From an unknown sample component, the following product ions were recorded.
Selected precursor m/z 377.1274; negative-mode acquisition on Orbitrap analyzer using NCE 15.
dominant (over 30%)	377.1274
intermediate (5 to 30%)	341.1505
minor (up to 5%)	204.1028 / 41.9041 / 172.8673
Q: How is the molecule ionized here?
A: [M+Cl]-
Q: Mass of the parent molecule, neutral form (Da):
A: 342.1580
Q: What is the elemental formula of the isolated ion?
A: C19H22ClN2O4-
Q: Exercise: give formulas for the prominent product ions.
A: 341.1505 C19H21N2O4-, 204.1028 C12H14NO2-
Q: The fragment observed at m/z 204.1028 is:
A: C12H14NO2-
Q: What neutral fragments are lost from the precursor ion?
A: ClH (hydrogen chloride) to 341.1505
Q: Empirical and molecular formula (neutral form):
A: C19H22N2O4
Q: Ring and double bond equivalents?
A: 10
Q: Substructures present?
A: alcohol, urea, benzene ring
Q: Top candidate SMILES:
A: CC(O)(CCc1ccccc1)CNC(=O)Nc1ccc2c(c1)OCO2
